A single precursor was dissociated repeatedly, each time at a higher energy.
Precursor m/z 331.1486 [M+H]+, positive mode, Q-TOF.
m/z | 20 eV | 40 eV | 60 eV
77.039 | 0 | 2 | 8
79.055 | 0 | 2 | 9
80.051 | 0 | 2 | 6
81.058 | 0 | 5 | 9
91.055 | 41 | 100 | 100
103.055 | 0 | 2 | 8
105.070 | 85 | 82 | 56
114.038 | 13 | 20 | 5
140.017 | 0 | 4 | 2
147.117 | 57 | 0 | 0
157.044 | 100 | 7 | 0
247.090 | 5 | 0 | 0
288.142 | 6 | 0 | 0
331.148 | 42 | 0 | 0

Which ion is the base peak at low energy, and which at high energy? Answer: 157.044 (C6H9N2OS+) and 91.055 (C7H7+), respectively.
1. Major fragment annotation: 157.044 C6H9N2OS+, 147.117 C11H15+, 114.038 C5H8NS+, 91.055 C7H7+
2. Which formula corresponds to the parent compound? C18H22N2O2S
3. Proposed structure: CCC(C)C(C(=O)Nc1cc(C(N)=O)sc1C)c1ccccc1
